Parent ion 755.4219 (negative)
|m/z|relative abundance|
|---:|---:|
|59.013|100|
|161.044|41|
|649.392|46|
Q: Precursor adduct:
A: [M+HCOO]-
Q: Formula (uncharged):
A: C38H62O12
Q: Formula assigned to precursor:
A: C39H63O14-
Q: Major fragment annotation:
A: 59.013 C2H3O2-
Q: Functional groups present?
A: ester; ketone; alcohol; glycoside; steroid-type tetracycle
Q: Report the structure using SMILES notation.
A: CC(=O)OC1CC2(C)C3CC=C4C(CC(OC5OC(CO)C(O)C(O)C5O)C(O)C4(C)C)C3(C)CCC2(C)C1C(C)(O)C(=O)CCC(C)(C)O
Q: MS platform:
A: Orbitrap ID-X
Q: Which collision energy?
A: NCE 20
